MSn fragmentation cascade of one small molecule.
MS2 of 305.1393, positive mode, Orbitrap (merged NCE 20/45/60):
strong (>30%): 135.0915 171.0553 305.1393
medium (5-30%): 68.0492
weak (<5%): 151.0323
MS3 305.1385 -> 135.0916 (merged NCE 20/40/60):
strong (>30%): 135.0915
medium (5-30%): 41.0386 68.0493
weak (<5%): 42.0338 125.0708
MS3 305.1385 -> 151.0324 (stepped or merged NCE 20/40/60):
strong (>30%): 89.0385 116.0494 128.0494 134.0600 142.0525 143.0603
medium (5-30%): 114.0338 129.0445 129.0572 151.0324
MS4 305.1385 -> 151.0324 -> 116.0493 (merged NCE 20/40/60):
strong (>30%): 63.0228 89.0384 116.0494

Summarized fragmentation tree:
C18H17N4O+ -(C10H6N2O)-> C8H11N2+
adduct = [M+H]+
formula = C18H16N4O
smiles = Cc1cc(C(=O)Nc2cccc3ncccc23)nc(C2CC2)n1
